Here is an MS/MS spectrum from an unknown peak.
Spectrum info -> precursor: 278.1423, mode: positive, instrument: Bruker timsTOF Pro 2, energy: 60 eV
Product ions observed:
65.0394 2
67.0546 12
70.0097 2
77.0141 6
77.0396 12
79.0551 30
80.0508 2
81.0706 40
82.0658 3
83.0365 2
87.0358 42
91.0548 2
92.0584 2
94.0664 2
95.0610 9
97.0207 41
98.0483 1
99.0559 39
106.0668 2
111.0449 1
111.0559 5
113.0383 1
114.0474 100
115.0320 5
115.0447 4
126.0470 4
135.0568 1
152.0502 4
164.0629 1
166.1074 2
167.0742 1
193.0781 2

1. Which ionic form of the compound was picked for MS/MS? [M+H]+
2. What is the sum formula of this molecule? C13H16FN5O
3. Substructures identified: pyrimidine, aryl fluoride
4. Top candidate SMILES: Cc1nnc(CC2CCC(Nc3ncc(F)cn3)C2)o1
